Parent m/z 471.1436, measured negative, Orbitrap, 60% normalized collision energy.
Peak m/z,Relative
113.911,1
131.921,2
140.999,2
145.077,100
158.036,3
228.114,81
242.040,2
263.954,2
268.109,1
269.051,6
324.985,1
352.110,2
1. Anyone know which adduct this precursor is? [M+HCOO]-
2. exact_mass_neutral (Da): 426.1459
3. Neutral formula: C22H23ClN4O3
4. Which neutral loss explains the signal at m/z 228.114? C10H10ClNO4
